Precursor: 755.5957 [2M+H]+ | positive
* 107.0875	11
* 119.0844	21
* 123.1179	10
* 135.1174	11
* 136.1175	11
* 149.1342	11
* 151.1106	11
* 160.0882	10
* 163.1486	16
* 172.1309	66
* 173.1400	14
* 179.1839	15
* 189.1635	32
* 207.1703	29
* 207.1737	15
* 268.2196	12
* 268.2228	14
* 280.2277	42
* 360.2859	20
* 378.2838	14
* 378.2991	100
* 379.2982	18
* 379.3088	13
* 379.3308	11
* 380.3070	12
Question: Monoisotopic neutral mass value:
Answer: 377.2930
Question: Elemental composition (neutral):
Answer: C23H39NO3
Question: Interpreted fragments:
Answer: 378.2991 C23H40NO3+; 280.2277 C17H30NO2+; 189.1635 C14H21+; 163.1486 C12H19+; 119.0844 C9H11+
Question: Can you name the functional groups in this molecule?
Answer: amide
Question: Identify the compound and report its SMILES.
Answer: CCC(C)(C)C1CCC2(CC1)CC2C(=O)N1CCOC2(CCOCC2)CC1
Question: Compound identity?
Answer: 10-[6-(2-methylbutan-2-yl)spiro[2.5]octane-1-carbonyl]-3,7-dioxa-10-azaspiro[5.6]dodecane
Question: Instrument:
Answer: Bruker timsTOF Pro 2
Question: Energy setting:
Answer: 60 eV
